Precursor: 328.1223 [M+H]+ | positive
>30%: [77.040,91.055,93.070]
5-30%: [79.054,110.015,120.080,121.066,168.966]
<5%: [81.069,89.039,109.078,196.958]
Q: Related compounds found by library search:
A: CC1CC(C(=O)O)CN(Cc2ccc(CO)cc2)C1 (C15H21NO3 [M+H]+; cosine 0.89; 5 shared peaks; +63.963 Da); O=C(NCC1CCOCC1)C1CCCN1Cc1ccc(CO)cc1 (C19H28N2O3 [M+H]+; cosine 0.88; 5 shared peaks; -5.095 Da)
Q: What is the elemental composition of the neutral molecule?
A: C15H21NO5S
Q: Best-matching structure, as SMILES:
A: Cc1cccc(C(NS(=O)(=O)CC2CCCCO2)C(=O)O)c1
Q: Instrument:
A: Bruker timsTOF Pro 2
Q: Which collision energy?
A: 60 eV
Q: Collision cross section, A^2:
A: 182.8
